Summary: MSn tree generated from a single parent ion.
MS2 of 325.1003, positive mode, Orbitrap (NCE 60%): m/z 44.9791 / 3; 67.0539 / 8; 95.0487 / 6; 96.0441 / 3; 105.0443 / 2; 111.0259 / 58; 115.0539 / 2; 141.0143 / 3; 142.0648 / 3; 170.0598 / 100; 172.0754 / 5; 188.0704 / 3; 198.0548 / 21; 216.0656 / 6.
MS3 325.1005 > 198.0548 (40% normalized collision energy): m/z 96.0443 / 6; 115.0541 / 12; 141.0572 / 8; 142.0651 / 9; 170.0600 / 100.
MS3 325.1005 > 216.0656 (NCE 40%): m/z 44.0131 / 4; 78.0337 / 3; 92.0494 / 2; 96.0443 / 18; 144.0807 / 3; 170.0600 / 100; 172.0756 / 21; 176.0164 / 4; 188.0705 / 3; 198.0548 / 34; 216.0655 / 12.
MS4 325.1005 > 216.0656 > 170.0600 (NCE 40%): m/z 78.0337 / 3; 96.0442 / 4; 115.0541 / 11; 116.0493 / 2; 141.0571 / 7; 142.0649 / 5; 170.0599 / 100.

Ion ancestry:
C18H17N2O2S+ -(C6H9NS)-> C12H8NO2+
Adduct: [M+H]+
Formula: C18H16N2O2S
Smiles: c1cccnc1Oc1cccc(C(=O)NCCc2cccs2)c1
